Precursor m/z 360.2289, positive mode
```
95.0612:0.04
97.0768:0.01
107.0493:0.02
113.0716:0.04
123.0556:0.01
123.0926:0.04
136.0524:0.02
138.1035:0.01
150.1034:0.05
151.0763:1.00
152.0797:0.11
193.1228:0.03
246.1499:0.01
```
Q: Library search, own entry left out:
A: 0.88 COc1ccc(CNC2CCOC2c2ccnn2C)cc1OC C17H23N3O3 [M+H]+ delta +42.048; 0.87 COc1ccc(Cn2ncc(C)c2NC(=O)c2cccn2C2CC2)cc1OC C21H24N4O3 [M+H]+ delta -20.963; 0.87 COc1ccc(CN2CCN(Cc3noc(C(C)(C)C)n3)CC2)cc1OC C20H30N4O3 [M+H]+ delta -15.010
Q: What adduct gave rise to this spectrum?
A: [M+H]+
Q: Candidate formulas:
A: C20H29N3O3 (+2.0 ppm), C10H27F2N9O3 (+3.1 ppm), C17H33ClF3NO (+3.7 ppm), C15H27F2N7O (-8.0 ppm); 28 CHNOPSFCl formulas within 10 ppm
Q: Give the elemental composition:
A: C20H29N3O3
Q: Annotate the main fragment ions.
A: 151.0763 C9H11O2+; 150.1034 C8H12N3+; 123.0926 C7H11N2+; 113.0716 C5H9N2O+; 95.0612 C5H7N2+
Q: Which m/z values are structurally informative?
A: 107.0493 = hydroxybenzyl
Q: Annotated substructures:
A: methoxy, secondary amine, benzene ring, imidazole
Q: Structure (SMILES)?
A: O(C)c1cc(CC(CC)NC2CCOC2c2nccn2C)ccc1OC
Q: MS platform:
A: Bruker timsTOF Pro 2
Q: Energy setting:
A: 40 eV
Q: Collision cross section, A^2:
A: 183.1
